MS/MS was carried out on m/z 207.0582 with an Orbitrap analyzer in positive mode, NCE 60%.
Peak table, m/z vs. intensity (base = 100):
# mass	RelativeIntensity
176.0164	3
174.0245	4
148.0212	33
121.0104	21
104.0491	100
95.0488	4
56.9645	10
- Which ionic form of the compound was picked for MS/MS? [M+H]+
- If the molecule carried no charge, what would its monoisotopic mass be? 206.0514
- Can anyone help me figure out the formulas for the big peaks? 176.0164 C9H6NOS+; 174.0245 C9H6N2S+; 148.0212 C8H6NS+
- Losses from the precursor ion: CH5N (methylamine) to 176.0164
- Top-ranked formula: C10H10N2OS
- Functional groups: amide; thiophene
- SMILES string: c1cccn1-c1ccsc1C(=O)NC
